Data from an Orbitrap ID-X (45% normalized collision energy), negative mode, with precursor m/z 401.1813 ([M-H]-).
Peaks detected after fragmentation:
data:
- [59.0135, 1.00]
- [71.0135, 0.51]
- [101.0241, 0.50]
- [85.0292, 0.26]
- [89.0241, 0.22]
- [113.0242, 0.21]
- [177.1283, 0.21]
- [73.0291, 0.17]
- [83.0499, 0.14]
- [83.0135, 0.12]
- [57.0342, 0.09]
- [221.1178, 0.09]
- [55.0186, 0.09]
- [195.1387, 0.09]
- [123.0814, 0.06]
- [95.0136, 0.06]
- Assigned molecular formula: C19H30O9
- Translate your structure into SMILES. CC(CCC1C(C(=O)O)=CC(=O)CC1(C)C)OC1OC(CO)C(O)C(O)C1O
